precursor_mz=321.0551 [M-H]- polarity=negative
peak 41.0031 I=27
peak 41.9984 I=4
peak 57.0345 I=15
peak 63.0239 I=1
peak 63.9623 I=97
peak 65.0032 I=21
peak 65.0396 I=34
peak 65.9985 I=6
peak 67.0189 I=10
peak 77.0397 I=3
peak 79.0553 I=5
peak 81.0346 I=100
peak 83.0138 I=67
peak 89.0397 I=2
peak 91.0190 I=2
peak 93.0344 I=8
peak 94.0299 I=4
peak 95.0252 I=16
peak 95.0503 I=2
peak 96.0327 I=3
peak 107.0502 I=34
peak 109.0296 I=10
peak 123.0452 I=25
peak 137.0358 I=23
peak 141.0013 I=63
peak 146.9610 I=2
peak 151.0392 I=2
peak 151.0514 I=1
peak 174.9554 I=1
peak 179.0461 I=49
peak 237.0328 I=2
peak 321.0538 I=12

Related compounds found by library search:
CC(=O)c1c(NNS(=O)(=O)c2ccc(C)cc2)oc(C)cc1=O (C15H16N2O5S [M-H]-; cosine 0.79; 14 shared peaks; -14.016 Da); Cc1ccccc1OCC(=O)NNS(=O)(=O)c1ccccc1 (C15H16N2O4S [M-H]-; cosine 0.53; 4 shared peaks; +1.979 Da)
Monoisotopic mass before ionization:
322.0623
What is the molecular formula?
C14H14N2O5S
Major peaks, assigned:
179.0461 C8H7N2O3-; 141.0013 C6H5O2S-; 137.0358 C6H5N2O2-; 83.0138 C4H3O2-; 81.0346 C5H5O-; 65.0396 C5H5-; 65.0032 C4HO-; 63.9623 O2S-
Resolved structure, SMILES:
CC(=NNS(=O)(=O)c1ccccc1)c1c(O)cc(C)oc1=O
MS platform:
Orbitrap ID-X, MSn scans merged into one pseudo-MS2
CE:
NCE 20/30/40/60 merged
